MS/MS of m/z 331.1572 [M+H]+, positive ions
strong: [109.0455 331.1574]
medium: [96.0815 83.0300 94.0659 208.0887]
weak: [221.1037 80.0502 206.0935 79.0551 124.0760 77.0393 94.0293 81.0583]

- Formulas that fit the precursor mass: C8H21F2N8O2P (+1.8 ppm), C17H19FN4O2 (+2.2 ppm), C16H24ClFN2O2 (-3.4 ppm); 50 CHNOPSFCl formulas within 10 ppm
- What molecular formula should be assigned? C17H19FN4O2
- Give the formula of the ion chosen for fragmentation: C17H20FN4O2+
- Which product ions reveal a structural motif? 109.0455 = fluorobenzyl
- Putative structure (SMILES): O=C(Cc1noc(C23CCC2CNC3)n1)NCc1cccc(F)c1
- MS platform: Bruker timsTOF Pro 2
- CE: 20/40/60 eV combined
- Collision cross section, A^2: 173.3
